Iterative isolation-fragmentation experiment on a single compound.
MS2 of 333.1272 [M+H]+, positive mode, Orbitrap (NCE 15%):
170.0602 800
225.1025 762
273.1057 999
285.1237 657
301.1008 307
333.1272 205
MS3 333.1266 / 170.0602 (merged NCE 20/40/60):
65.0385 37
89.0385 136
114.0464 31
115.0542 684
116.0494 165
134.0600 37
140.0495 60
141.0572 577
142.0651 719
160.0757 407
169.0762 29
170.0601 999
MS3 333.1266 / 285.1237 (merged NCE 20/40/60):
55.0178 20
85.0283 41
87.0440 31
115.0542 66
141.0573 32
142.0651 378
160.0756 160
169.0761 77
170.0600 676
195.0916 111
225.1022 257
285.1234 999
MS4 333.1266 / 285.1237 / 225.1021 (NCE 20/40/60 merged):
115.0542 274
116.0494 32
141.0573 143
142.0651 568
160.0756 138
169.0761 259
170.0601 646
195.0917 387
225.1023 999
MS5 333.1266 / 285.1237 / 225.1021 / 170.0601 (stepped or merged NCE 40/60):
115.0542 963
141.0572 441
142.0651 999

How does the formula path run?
C17H21N2O3S+, minus C6H13NO2S gives C11H8NO+
C17H21N2O3S+, minus CH4S gives C16H17N2O3+, minus C2H4O2 gives C14H13N2O+, minus C3H5N gives C11H8NO+
Predicted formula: C17H20N2O3S. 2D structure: COC(=O)C(CCSC)NC(=O)c1cccc(-n2cccc2)c1.
